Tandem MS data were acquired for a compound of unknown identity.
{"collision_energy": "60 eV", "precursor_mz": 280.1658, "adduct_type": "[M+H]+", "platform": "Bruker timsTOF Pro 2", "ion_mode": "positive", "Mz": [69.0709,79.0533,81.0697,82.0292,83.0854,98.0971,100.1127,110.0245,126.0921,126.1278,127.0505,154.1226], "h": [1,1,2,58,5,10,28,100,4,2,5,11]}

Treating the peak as [M+H]+ leaves a neutral of 280.1658 - 1.0073 = 279.1585 Da.
Formula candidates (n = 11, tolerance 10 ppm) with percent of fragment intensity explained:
C14H21N3O3 +0.8 ppm, 100%
C9H22ClN7O +3.9 ppm, 74%
C8H22N7O2P +4.5 ppm, 56%
Result: C14H21N3O3 explains the most MS/MS signal at +0.8 ppm, RDBE 6.
Annotated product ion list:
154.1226 C9H16NO+, loss of C5H6N2O2
110.0245 C5H4NO2+, loss of C9H18N2O
100.1127 C6H14N+, loss of C8H8N2O3
98.0971 C6H12N+, loss of C8H10N2O3
82.0292 C4H4NO+, loss of C10H18N2O2
Putative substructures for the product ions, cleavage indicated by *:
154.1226 *CCC(=O)N1CCCCCC1
110.0245 *C(=O)c1cc(C)no1
100.1127 *N1CCCCCC1
98.0971 *N1CCCCCC1
These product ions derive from Cc1cc(C(=O)NCCC(=O)N2CCCCCC2)on1, molecular formula C14H21N3O3.
